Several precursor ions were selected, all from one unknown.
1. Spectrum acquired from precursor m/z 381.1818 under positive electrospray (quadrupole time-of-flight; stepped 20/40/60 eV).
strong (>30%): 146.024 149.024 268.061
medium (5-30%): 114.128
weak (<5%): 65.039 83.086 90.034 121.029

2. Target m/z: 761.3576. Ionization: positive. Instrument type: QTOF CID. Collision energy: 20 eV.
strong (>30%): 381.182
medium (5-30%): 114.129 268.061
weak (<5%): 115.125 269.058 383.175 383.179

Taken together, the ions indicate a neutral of 380.1745 from 381.1818 as [M+H]+; 380.1752 from 761.3576 as [2M+H]+.
From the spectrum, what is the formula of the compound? C22H24N2O4. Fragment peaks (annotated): from the [2M+H]+ precursor, 381.182 C22H25N2O4+, 268.061 C15H10NO4+, 114.129 C7H16N+. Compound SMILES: CN(C(=O)c1ccccc1NC(=O)c1cccc2c1OCO2)C1CCCCC1. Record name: N-{2-[cyclohexyl(methyl)carbamoyl]phenyl}-1,3-dioxaindane-4-carboxamide.
